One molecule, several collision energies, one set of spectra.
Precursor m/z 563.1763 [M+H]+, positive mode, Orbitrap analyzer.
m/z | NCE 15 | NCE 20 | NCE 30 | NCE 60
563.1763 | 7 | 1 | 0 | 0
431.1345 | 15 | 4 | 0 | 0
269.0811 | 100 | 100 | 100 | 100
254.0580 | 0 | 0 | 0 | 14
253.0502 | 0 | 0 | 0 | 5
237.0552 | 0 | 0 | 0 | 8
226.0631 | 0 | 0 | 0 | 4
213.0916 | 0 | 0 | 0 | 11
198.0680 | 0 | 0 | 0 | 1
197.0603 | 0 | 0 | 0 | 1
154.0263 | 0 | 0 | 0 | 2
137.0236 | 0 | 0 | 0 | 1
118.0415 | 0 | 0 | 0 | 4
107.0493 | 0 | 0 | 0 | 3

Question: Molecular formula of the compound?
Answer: C27H30O13
Question: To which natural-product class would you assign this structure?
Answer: Shikimates and Phenylpropanoids > Isoflavonoids > Isoflavones
Question: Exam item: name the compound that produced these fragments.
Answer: Glycyroside
Question: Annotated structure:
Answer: c1(OC2OC(CO)C(O)C(O)C2OC2OCC(O)(CO)C2O)ccc2c(=O)c(-c3ccc(OC)cc3)coc2c1
Question: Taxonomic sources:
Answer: Spatholobus suberectus, Glycyrrhiza uralensis
